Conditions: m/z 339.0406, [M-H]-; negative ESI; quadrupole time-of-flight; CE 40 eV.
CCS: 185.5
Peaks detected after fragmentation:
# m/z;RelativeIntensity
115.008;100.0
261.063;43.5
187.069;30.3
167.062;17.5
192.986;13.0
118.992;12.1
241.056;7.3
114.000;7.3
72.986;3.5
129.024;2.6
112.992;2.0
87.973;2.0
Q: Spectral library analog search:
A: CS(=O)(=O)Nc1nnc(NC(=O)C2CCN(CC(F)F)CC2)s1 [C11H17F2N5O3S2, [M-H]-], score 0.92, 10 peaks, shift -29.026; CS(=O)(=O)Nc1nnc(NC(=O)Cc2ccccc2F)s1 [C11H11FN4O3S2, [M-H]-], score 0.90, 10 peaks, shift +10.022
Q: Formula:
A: C10H14F2N4O3S2
Q: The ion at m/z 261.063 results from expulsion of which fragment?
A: CH2O2S
Q: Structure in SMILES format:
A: CS(=O)(=O)Nc1nnc(NC(=O)C2CCCC(F)(F)C2)s1
